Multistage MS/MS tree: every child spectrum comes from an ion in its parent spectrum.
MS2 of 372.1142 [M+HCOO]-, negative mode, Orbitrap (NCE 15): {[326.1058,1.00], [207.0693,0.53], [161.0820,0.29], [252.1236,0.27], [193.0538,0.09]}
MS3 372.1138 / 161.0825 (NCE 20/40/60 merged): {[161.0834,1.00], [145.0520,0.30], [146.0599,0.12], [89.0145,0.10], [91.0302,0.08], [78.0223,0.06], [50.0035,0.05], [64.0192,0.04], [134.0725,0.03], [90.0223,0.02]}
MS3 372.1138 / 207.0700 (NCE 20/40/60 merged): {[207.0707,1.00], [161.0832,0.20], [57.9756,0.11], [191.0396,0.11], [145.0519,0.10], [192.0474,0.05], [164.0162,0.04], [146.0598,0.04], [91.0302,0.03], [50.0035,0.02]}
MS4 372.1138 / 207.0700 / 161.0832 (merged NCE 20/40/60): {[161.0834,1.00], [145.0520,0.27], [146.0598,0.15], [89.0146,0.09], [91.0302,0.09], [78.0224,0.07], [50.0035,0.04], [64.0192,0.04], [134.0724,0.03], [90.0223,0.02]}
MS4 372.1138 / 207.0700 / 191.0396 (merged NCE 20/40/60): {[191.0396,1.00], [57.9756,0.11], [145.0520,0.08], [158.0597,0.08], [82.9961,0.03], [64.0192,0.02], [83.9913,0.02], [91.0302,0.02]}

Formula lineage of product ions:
C17H18N5O3S-, minus C9H9NO3S gives C8H9N4-
C17H18N5O3S-, minus C8H7NO3 gives C9H11N4S-, minus CH2S gives C8H9N4-
C17H18N5O3S-, minus C8H7NO3 gives C9H11N4S-, minus CH4 gives C8H7N4S-
1. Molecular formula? C16H17N5OS
2. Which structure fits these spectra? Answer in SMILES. CC(C)c1nnc2ccc(SCC(=O)Nc3ccccc3)nn12
